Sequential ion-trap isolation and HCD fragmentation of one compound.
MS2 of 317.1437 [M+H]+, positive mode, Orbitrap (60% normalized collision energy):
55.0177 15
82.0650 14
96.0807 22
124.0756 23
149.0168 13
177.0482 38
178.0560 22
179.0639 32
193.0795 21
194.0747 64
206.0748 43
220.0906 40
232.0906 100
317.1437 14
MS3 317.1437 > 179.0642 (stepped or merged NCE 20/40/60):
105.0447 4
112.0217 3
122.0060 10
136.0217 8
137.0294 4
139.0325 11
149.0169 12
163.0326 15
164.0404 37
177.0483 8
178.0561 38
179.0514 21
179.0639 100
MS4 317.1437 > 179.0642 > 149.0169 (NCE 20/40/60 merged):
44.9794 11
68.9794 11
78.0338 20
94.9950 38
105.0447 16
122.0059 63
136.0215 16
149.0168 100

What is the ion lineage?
C16H21N4OS+ -(C7H10N2O)-> C9H11N2S+ -(C2H6)-> C7H5N2S+
Q: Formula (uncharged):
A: C16H20N4OS
Q: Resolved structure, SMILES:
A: c1(N2CCN3C(=O)CCC3C2)nc(CC)nc2c(C)csc12
